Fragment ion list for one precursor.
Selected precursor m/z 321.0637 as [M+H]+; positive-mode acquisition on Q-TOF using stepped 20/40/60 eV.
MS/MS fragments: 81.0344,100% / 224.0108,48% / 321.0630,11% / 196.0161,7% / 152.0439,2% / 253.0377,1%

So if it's [M+H]+, the molecule itself is 321.0637 - 1.0073 = 320.0564 Da.
Formula: C11H11F3N4O2S, +2.9 ppm, RDBE 7 (one of 88 candidates at 10 ppm).
Assign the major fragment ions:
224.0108 C6H5F3N3OS+, loss of C5H7NO
196.0161 C5H5F3N3S+, loss of C6H7NO2
Correct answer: O=C(CSc1nncn1CC(F)(F)F)NCc1ccco1 with formula C11H11F3N4O2S
